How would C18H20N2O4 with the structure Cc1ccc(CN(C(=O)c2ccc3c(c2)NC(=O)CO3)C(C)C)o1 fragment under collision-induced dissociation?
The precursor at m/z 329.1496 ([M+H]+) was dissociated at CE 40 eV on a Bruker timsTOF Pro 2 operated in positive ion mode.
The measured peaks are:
95.0508: 100%
176.0345: 74%
150.0545: 16%
176.0443: 11%
148.0395: 8%
193.0591: 7%
CCS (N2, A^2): 254.1
